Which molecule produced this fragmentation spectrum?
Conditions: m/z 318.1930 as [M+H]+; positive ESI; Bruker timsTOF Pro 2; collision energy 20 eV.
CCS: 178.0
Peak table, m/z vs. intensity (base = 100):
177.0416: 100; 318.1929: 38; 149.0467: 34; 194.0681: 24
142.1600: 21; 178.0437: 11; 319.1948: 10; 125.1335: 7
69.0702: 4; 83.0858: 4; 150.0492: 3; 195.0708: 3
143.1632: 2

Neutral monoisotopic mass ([M+H]+): 318.1930 - 1.0073 = 317.1857 Da
Elemental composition C16H23N5O2 (+1.7 ppm, RDBE 8), picked from 15 formulas within 10 ppm.
Interpretation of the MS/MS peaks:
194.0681 C7H8N5O2+, loss of C9H16
177.0416 C7H5N4O2+, loss of C9H19N
149.0467 C6H5N4O+, loss of C10H19NO
142.1600 C9H20N+, loss of C7H4N4O2
125.1335 C9H17+, loss of C7H7N5O2
83.0858 C6H11+, loss of C10H13N5O2
69.0702 C5H9+, loss of C11H15N5O2
Taken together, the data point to CC1CC(C)(C)CCC1NC(=O)Cn1ncn2nccc2c1=O (C16H23N5O2).
Isomeric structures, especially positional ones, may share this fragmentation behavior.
